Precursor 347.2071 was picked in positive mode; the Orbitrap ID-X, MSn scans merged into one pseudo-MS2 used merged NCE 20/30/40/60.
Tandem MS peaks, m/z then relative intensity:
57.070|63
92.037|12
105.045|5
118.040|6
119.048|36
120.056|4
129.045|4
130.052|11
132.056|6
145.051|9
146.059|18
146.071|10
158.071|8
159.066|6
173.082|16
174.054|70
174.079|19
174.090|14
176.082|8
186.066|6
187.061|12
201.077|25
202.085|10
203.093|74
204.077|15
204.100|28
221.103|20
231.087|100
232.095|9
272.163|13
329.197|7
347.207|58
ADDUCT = [M+H]+
NEUTRAL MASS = 346.2005
FORMULA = C18H26N4O3
SMILES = CCCCC(CC)C(=O)Nc1ccc(N2CCOCC2)c2nonc12
